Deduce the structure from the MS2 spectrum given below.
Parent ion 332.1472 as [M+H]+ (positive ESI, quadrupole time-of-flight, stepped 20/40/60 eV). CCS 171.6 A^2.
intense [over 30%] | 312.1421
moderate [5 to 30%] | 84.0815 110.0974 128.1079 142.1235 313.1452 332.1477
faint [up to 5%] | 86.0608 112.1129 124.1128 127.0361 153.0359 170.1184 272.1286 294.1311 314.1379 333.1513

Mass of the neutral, [M+H]+ basis: 332.1472 - 1.0073 = 331.1399 Da
formula_candidates=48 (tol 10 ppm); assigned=C16H20F3NO3; error=+1.2 ppm; rdbe=6
How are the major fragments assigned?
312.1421 C16H20F2NO3+, loss of hydrogen fluoride (FH)
142.1235 C8H16NO+, loss of C8H5F3O2
128.1079 C7H14NO+, loss of C9H7F3O2
124.1128 C8H14N+, loss of C8H7F3O3
110.0974 C7H12N+, loss of C9H9F3O3
84.0815 C5H10N+, loss of C11H11F3O3; tetrahydropyridinium (piperidine type)
Bond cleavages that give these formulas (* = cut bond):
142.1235 *C(=O)N1CCC(*)C(C)(C)C1
128.1079 *N1CCC(O)C(C)(C)C1
110.0974 *C1CCN(*)CC1(C)C
All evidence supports C16H20F3NO3 with the connectivity CC1(C)CN(C(=O)COc2ccccc2C(F)(F)F)CCC1O.
